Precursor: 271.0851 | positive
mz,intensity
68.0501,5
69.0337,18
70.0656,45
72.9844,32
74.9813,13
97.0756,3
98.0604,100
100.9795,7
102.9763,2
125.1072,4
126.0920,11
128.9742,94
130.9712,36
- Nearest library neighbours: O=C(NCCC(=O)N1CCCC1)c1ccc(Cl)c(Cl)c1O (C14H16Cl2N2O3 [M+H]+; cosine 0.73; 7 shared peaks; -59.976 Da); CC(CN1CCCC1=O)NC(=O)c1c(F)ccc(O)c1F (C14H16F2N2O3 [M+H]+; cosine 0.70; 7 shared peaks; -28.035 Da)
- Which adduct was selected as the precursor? [M+H]+
- Molecular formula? C12H15ClN2O3
- Proposed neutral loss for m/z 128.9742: C7H14N2O
- Do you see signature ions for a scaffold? 70.0656 = pyrrolinium (proline/pyrrolidine immonium)
- Structure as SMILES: O=C(NCCCN1CCCC1=O)c1ccc(Cl)o1
- Give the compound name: 5-chloro-N-[3-(2-oxopyrrolidin-1-yl)propyl]furan-2-carboxamide
- Instrument: Bruker timsTOF Pro 2
- Collision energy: 60 eV
- Collision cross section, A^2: 159.3
